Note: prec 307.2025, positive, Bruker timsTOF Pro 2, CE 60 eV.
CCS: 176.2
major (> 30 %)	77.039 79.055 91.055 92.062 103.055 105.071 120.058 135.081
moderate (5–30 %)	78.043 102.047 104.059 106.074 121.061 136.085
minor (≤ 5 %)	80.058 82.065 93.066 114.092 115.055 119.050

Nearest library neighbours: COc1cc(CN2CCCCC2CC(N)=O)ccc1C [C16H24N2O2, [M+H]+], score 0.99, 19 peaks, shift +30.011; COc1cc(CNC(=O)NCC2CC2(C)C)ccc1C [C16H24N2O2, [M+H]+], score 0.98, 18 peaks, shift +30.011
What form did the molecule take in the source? [M+H]+
Molecular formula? C17H26N2O3
Which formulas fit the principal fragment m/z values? 135.081 C9H11O+; 120.058 C8H8O+; 105.071 C8H9+; 103.055 C8H7+; 92.062 C7H8+; 91.055 C7H7+; 79.055 C6H7+; 77.039 C6H5+
What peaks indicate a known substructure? 91.055 = benzyl/tropylium; 77.039 = phenyl
Which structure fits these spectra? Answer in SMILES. CNC(=O)C1(COC)CCCN1Cc1ccc(C)c(OC)c1
